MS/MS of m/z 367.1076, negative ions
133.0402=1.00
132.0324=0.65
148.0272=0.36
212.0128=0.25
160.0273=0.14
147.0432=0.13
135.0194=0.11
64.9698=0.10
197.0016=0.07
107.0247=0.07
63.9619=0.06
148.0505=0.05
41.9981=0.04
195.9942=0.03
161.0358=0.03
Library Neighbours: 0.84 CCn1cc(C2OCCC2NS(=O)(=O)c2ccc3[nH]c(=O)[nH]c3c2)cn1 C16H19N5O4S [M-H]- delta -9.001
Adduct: [M-H]-
Candidate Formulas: C15H20N4O5S (-1.5 ppm), C11H16F4N8S (-1.6 ppm), C10H19Cl2FN10 (-1.8 ppm), C11H13F5N8O (+4.4 ppm); 60 CHNOPSFCl formulas within 5 ppm
Formula: C15H20N4O5S
Fragments: 212.0128 C7H6N3O3S-, 133.0402 C7H5N2O-, 132.0324 C7H4N2O-
Diagnostic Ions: 41.9981 = cyanate
Smiles: CC(NS(=O)(=O)c1ccc2[nH]c(=O)c(=O)[nH]c2c1)C(=O)NC(C)(C)C
Instrument: Orbitrap ID-X
Collision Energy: NCE 60%
